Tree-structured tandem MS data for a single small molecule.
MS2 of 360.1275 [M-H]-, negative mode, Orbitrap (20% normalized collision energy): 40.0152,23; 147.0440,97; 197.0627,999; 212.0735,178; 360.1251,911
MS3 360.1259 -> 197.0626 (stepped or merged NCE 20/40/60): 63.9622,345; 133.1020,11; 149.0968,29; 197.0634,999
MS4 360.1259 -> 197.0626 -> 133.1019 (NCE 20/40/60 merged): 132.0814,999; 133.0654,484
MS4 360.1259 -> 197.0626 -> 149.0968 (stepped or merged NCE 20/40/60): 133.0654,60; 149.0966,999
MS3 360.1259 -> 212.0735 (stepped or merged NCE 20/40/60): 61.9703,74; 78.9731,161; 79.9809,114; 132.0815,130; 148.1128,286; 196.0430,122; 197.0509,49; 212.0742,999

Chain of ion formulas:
C19H22NO4S- -(C9H8O2)-> C10H14NO2S-
Formula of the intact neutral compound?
C19H23NO4S
Any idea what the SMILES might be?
CC(C)(C)c1ccc(S(=O)(=O)NC(Cc2ccccc2)C(=O)O)cc1
